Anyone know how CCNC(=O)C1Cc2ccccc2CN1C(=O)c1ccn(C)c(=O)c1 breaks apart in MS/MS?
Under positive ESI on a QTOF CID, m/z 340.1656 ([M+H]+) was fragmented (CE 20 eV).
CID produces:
Strong (30-100%): [267.1124 [C16H15N2O2+]]
Medium (5-30%): [132.0804 [C9H10N+] / 136.0402 [C7H6NO2+] / 295.1068 [C17H15N2O3+]]
